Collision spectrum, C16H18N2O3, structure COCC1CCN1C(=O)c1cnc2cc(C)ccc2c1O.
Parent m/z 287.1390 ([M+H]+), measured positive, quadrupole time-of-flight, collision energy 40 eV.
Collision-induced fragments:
130.077:9 142.068:10[C10H8N+] 158.060:12[C10H8NO+] 186.057:100[C11H8NO2+]
